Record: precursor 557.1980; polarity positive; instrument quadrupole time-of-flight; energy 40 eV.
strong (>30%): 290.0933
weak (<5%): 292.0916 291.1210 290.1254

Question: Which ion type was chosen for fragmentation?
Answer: [2M+Na]+
Question: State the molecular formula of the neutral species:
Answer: C12H17N3O2S
Question: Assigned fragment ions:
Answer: 290.0933 C12H17N3NaO2S+
